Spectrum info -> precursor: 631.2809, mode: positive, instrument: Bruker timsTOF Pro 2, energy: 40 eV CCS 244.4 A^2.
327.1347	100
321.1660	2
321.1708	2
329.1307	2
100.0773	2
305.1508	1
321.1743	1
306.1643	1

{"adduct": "[2M+Na]+", "formula": "C13H24N2O4S", "fragments": "327.1347 C13H24N2NaO4S+", "groups": "amide, methoxy, sulfonamide, pyrrolidine", "smiles": "COC1CC(C(=O)N(C)CC2CCC2)N(S(C)(=O)=O)C1"}
